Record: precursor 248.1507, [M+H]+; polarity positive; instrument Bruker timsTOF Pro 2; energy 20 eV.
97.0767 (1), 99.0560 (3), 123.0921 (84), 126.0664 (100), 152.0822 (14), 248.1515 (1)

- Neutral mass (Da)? 247.1433
- Neutral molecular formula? C12H17N5O
- Label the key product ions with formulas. 152.0822 C7H10N3O+, 126.0664 C5H8N3O+, 123.0921 C7H11N2+
- Structure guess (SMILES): COc1cc(NC(C)c2cn(C)nc2C)ncn1
- Name: N-[1-(1,3-dimethyl-1H-pyrazol-4-yl)ethyl]-6-methoxypyrimidin-4-amine
